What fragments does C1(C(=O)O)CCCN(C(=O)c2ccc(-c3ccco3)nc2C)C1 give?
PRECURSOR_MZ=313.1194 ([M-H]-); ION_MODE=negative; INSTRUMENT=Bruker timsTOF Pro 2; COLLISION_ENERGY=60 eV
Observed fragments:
30-100%	129.0577 / 130.0655 / 140.0501 / 158.0606
5-30%	112.0198 / 114.0357
0-5%	67.0188 / 92.0145 / 102.0337 / 131.0456 / 132.0429 / 165.0539
CCS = 190.1
